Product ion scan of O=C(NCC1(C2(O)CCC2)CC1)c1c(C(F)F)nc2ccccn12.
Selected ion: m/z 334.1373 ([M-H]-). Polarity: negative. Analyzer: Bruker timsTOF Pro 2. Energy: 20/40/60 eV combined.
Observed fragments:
103.0296   2%,
127.0319   4%,
147.0365   51% = C8H4FN2-,
166.0868   23% = C9H12NO2-,
167.0429   100% = C8H5F2N2-,
334.1356   50% = C17H18F2N3O2-
